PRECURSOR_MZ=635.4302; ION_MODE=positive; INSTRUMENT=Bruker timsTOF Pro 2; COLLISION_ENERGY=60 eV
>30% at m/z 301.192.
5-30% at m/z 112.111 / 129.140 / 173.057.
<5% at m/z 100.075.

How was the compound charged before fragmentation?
[2M+H]+
Which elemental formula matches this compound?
C18H27N3O2
How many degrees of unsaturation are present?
7
Propose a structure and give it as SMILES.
COc1cccc2c1CCC2(N)C(=O)NCC1(C)CCNCC1
